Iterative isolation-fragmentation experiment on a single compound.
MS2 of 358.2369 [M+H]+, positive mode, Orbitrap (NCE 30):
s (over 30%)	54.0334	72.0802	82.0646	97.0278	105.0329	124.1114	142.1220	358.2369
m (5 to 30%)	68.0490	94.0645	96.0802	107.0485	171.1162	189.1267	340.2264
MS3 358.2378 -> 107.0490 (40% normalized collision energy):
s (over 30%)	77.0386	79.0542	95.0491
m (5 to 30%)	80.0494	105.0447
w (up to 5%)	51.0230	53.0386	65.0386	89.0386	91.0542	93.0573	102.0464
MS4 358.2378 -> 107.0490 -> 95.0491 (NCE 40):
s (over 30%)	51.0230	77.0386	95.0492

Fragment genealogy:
C22H32NO3+ -(C15H25NO2)-> C7H7O+ -(C)-> C6H7O+
{"formula": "C22H31NO3", "smiles": "CCN(CC)CC#CCOC(=O)C(O)(c1ccccc1)C1CCCCC1", "name": "oxybutynin"}
